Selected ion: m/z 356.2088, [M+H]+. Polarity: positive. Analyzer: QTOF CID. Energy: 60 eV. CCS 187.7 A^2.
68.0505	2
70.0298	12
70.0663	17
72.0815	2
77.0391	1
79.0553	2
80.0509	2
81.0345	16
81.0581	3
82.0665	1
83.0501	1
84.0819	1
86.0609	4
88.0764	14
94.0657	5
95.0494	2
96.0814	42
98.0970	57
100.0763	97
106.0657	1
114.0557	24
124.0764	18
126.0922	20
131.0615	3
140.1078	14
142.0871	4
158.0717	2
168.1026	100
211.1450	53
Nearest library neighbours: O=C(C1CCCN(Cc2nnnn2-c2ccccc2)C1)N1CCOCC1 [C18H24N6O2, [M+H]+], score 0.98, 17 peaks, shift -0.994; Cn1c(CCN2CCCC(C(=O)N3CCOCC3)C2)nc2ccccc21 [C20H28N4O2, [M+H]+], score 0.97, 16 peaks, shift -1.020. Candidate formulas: C19H25N5O2 (+2.0 ppm), C17H30N3O3P (-2.7 ppm), C18H30ClN3O2 (-3.2 ppm); 33 CHNOPSFCl formulas within 10 ppm. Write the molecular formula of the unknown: C19H25N5O2. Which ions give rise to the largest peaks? 211.1450 C11H19N2O2+; 168.1026 C9H14NO2+; 100.0763 C5H10NO+; 98.0970 C6H12N+; 96.0814 C6H10N+. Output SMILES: O=C(C1CCCN(Cc2ncnn2-c2ccccc2)C1)N1CCOCC1.
